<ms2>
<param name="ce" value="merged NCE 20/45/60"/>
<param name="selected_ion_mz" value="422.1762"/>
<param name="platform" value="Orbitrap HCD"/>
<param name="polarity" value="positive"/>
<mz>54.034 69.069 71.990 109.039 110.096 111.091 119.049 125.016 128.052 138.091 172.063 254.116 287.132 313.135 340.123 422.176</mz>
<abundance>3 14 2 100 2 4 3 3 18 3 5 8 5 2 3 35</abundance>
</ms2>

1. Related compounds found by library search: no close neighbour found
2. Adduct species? [M+H]+
3. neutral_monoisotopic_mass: 421.1685
4. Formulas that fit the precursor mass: C22H29Cl2N3O (+0.4 ppm), C21H23N7OS (+1.1 ppm), C11H29FN7O5PS (+4.0 ppm); 70 CHNOPSFCl formulas within 5 ppm
5. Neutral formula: C21H23N7OS
6. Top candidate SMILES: Cc1cccc(-c2nc3sc(N4CCCCC4)nn3c2NC(=O)c2ccnn2C)c1
